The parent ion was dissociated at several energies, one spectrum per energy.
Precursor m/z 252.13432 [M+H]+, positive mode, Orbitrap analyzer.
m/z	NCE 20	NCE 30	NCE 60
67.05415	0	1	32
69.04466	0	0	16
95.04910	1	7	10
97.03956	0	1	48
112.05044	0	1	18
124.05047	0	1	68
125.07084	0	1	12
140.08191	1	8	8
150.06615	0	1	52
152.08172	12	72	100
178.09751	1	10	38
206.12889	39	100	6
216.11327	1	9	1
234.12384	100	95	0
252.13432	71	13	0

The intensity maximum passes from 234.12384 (C12H16N3O2+) at low energy to 152.08172 (C7H10N3O+) at high energy.
Question: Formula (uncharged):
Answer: C12H17N3O3
Question: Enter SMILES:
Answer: CCn1ccnc(N2CCC(C(=O)O)CC2)c1=O
